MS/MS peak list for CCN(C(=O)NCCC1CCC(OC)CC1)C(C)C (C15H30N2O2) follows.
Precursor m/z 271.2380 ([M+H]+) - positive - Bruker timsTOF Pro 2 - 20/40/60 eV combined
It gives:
72.0454 153 C3H6NO+
79.0545 20 C6H7+
81.0704 25 C6H9+
88.1129 329 C5H14N+
109.1014 36 C8H13+
114.0918 999 C6H12NO+
143.1183 30 C7H15N2O+
239.2128 779 C14H27N2O+
271.2391 290 C15H31N2O2+
Ion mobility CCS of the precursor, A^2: 161.4
